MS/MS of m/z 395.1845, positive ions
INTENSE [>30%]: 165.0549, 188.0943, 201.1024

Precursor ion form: [M]+
Uncharged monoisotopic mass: 395.1845
Assigned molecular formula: C22H25N3O4
What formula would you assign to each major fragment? 201.1024 C12H13N2O+, 188.0943 C11H12N2O+, 165.0549 C9H9O3+
Chemotaxonomic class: Piperazines
Which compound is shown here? vesnarinone
SMILES: COc1ccc(C(=O)N2CCN(c3ccc4c(c3)CCC(=O)N4)CC2)cc1OC
Instrument: Orbitrap ID-X
Which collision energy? NCE 30%
